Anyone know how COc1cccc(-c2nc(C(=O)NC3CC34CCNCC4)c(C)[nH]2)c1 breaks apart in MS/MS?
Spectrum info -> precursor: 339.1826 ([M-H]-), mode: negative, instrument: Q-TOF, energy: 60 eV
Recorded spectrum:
90.035,12 [C6H4N-]
118.031,71
143.062,6 [C9H7N2-]
144.069,100 [C9H8N2-]
145.055,6
172.064,71 [C10H8N2O-]
173.075,10 [C10H9N2O-]
174.072,2
184.014,11
187.091,5
199.053,21 [C11H7N2O2-]
CCS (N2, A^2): 198.0
